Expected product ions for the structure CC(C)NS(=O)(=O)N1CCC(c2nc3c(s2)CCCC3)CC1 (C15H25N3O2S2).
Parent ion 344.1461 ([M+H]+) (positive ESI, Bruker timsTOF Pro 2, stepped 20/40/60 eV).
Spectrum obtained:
79.055 3
82.066 11
112.022 3
138.038 2
140.053 36
152.053 3
153.061 3
164.053 2
166.069 24
167.064 36
178.069 3
179.075 2
180.084 5
192.084 9
193.081 7
206.100 3
221.111 28
223.126 8
285.073 100
344.147 77
Ion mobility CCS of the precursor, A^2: 177.4
